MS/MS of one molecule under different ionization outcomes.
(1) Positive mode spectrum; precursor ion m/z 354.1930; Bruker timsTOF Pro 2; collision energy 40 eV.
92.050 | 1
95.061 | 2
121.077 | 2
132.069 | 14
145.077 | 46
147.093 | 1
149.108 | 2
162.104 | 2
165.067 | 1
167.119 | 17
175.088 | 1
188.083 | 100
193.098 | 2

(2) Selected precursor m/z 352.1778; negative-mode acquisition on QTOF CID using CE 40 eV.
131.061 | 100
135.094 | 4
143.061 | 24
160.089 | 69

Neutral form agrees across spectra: 353.1857 from 354.1930 as [M+H]+, 353.1851 from 352.1778 as [M-H]-.
FORMULA	C19H23N5O2
FRAGMENTS	from the [M-H]- precursor, 160.089 C9H10N3-, 143.061 C9H7N2-, 135.094 C8H11N2-, 131.061 C8H7N2-
SMILES	c1ccc2nc(CCNC(=O)C3CCCOC3c3ccnn3C)[nH]c2c1
